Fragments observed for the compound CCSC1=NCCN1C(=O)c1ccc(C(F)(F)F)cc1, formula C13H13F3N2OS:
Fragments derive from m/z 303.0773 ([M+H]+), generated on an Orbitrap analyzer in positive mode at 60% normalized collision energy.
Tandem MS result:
```
mz 216.063 abund 35 C10H9F3NO+
mz 173.021 abund 1000 C8H4F3O+
mz 163.036 abund 72
mz 145.026 abund 492 C7H4F3+
mz 143.030 abund 51
```
